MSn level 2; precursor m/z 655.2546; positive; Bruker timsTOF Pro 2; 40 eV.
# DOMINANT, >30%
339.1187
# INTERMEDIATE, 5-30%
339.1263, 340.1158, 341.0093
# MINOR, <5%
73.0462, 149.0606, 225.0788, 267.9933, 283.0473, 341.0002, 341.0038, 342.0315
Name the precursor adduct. [2M+Na]+. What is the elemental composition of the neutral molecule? C16H17FN4O2. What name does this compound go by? 3-{[4-(4-fluorophenoxy)pyrimidin-2-yl](methyl)amino}-1-methylpyrrolidin-2-one. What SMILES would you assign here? CN1CCC(N(C)c2nccc(Oc3ccc(F)cc3)n2)C1=O.
